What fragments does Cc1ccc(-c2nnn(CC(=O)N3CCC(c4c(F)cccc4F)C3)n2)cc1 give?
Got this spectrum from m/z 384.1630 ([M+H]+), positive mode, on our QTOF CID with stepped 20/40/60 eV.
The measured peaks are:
strong (>30%): 127.036 [C7H5F2+] 167.067 [C10H9F2+] 182.078 [C10H10F2N+] 196.094 [C11H12F2N+] 224.088 [C12H12F2NO+] 384.164 [C20H20F2N5O+]
medium (5-30%): 239.099 356.157
